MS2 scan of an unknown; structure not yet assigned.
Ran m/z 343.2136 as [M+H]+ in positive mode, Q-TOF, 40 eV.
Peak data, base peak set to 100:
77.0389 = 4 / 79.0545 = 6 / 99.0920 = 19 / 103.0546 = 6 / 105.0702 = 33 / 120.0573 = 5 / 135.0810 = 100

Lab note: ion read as [M+H]+, so M = 343.2136 - 1.0073 = 342.2063 Da.
10 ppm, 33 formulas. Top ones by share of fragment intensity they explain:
C12H26N10S +0.2 ppm, 100%
C19H26N4O2 +2.2 ppm, 100%
C14H27ClN8 +4.7 ppm, 100%
C14H24F2N8 -8.4 ppm, 100%
C17H25F3N4 +9.3 ppm, 100%
No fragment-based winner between C19H26N4O2 and C12H26N10S; C19H26N4O2 is assigned (+2.2 ppm, RDBE 9).
How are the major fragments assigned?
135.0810 C9H11O+, loss of C10H16N4O
120.0573 C6H6N3+, loss of C13H21NO2
105.0702 C8H9+, loss of C11H18N4O2
103.0546 C8H7+, loss of C11H20N4O2
99.0920 C5H11N2+, loss of C14H16N2O2
79.0545 C6H7+, loss of C13H20N4O2
77.0389 C6H5+, loss of C13H22N4O2; phenyl
Top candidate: 1-[(5-cyclopropyl-1,3,4-oxadiazol-2-yl)methyl]-4-[1-(2-methoxyphenyl)ethyl]piperazine, C19H26N4O2, SMILES COc1ccccc1C(C)N1CCN(Cc2nnc(C3CC3)o2)CC1
